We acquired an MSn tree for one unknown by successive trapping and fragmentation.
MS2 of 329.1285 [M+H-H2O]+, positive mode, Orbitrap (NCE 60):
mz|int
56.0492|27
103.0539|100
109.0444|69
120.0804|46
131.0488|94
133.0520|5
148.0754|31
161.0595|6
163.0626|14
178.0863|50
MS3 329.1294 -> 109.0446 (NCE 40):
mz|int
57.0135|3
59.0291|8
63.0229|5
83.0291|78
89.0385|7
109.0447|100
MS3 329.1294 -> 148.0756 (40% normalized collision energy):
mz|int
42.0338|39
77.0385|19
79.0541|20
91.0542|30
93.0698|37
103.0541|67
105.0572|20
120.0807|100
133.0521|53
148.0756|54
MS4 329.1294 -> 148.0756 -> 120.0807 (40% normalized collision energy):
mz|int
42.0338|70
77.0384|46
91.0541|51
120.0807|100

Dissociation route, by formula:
C18H18FN2O3+ -(C11H12N2O3)-> C7H6F+
C18H18FN2O3+ -(C9H8FNO2)-> C9H10NO+ -(CO)-> C8H10N+
Q: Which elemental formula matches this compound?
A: C18H19FN2O4
Q: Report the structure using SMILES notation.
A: c1(F)ccc(CNC(=O)NCC(C)(O)c2ccc3c(c2)OCO3)cc1
